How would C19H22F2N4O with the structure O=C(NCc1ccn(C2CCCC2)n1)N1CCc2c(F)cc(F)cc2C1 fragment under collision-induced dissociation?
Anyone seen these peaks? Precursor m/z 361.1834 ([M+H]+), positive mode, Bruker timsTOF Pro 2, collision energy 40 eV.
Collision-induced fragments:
"m/e","relative abundance"
"81.045","100"
"83.061","4"
"124.051","3"
"141.051","3"
"149.108","99"
"153.051","8"
"170.078","31"
"178.047","5"
"196.057","5"
CCS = 187.1
